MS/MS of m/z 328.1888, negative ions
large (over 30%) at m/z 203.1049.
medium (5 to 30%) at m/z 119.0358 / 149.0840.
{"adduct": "[M-H]-", "neutral_mass": "329.1964", "formula": "C16H23N7O", "rdbe": "9", "smiles": "C1CCC(NC(=O)N2CCN(c3ccc4nncn4n3)CC2)CC1", "instrument": "Bruker timsTOF Pro 2", "collision_energy": "stepped 20/40/60 eV", "ccs": "184.5"}
